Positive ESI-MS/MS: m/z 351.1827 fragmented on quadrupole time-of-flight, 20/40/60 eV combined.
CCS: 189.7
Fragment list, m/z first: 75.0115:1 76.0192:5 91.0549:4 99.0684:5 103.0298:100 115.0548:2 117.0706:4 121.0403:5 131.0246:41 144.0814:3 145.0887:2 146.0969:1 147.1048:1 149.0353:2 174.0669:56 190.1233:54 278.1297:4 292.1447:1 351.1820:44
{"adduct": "[M+H]+", "neutral_mass": "350.1743", "precursor_ion": "C20H23N4O2+", "fragments": "190.1233 C12H16NO+, 174.0669 C9H8N3O+, 103.0298 C6H3N2+", "formula": "C20H22N4O2", "rdbe": "12", "groups": "amide, tertiary amine, nitrile, benzene ring, pyridine, morpholine", "smiles": "CN(CC1OCCN(C)C1c1ccccc1)C(=O)c1ccc(C#N)cn1"}
